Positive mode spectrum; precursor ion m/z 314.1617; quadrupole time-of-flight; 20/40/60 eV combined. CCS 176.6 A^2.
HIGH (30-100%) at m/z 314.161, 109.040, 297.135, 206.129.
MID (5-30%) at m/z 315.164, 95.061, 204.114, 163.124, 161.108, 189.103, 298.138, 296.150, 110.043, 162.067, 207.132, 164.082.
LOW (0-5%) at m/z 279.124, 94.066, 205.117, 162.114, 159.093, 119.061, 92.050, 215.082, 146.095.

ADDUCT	[M+H]+
FORMULA	C16H19N5O2
SMILES	Cc1c[nH]nc1C(=O)Nc1cc(C(N)=O)ccc1N1CCCC1
